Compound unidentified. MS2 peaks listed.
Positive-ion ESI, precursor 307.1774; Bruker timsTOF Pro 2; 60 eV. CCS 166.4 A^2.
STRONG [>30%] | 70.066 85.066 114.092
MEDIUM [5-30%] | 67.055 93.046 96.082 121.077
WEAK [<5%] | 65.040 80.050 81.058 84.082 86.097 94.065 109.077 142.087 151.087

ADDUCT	[M+H]+
FORMULA	C15H22N4O3
SMILES	C(Cc1nccnc1C)NC(=O)CN1CCCCC(O)C1=O
